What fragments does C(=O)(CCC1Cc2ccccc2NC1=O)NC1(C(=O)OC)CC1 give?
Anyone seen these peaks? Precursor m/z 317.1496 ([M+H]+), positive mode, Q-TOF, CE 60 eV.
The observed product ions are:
m/z: 77.0390, 104.0503, 106.0656, 117.0581, 118.0661, 128.0504, 130.0657, 131.0730, 132.0452, 146.0608, 146.0974, 158.0613, 174.0921
RA: 6, 8, 3, 3, 8, 30, 10, 5, 100, 30, 7, 6, 14
Ion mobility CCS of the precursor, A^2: 174.1
